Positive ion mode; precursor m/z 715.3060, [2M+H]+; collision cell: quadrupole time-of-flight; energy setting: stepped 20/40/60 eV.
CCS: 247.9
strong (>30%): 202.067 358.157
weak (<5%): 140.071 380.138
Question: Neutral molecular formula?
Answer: C19H20FN3O3
Question: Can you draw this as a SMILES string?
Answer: c1(Oc2cccc(F)c2)ccc(CNC(=O)C2CCN(C)C(=O)C2)cn1
